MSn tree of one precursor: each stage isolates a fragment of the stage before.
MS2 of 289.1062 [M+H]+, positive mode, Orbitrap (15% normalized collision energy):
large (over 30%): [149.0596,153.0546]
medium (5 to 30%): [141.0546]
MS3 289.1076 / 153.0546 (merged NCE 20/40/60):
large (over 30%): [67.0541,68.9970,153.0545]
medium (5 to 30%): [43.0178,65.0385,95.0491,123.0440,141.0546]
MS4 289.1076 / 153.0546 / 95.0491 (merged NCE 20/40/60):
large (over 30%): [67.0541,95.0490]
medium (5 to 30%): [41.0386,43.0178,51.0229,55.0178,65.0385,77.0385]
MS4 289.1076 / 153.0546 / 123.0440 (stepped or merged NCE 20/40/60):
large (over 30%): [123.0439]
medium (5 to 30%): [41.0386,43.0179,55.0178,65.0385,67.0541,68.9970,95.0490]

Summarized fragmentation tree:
C16H17O5+, minus C8H8O2 gives C8H9O3+, minus C2H2O2 gives C6H7O+
C16H17O5+, minus C8H8O2 gives C8H9O3+, minus CH2O gives C7H7O2+
formula	C16H16O5
smiles	COc1cc(O)cc(O)c1CCC(=O)c1ccc(O)cc1
name	Loureirin D
